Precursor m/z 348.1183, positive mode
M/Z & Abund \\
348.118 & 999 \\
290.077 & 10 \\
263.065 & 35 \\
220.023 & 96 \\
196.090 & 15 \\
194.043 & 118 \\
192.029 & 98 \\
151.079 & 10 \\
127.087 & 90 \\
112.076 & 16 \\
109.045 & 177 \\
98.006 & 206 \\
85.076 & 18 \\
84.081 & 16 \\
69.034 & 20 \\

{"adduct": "[M+H]+", "neutral_mass": "347.1104", "candidate_formulas": "C17H18FN3O2S (+1.9 ppm), C14H22FN3O2S2 (-7.8 ppm), C22H18FNS (-9.7 ppm); 79 CHNOPSFCl formulas within 10 ppm", "formula": "C17H18FN3O2S", "precursor_ion": "C17H19FN3O2S+", "groups": "amide, lactam, benzene ring, piperazine, thiazole, aryl fluoride", "smiles": "CC1(C)C(=O)NCCN1C(=O)c1cnc(Cc2ccc(F)cc2)s1", "instrument": "Bruker timsTOF Pro 2", "collision_energy": "20/40/60 eV combined", "ccs": "188.5"}
